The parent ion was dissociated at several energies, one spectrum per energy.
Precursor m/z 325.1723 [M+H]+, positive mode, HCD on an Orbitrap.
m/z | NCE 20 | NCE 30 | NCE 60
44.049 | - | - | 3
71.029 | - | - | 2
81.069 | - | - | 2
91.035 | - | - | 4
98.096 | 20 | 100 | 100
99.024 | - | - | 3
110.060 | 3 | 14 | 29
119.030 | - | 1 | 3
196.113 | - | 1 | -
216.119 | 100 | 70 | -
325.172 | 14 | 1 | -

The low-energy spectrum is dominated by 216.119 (C11H16F2NO+), the high-energy spectrum by 98.096 (C6H12N+).
Question: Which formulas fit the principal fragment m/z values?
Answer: 216.119 C11H16F2NO+, 110.060 C6H8NO+, 98.096 C6H12N+
Question: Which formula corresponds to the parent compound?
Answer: C17H22F2N2O2
Question: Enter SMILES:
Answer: O(CC1CCN(C(=O)C2CC(F)(F)C2)CC1)c1ccncc1C
